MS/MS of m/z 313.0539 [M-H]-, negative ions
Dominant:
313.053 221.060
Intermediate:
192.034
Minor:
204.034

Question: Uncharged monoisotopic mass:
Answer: 314.0604
Question: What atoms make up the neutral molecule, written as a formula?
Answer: C12H15ClN4O2S
Question: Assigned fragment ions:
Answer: 221.060 C10H10ClN4-; 192.034 C9H7ClN3-
Question: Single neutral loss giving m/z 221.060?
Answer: C2H4O2S
Question: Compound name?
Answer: N-{2-[3-(4-chlorophenyl)-1H-1,2,4-triazol-5-yl]ethyl}ethane-1-sulfonamide
Question: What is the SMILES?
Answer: CCS(=O)(=O)NCCc1nc(-c2ccc(Cl)cc2)n[nH]1
Question: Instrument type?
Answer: Bruker timsTOF Pro 2
Question: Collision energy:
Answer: 20 eV
Question: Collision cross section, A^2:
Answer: 169.8
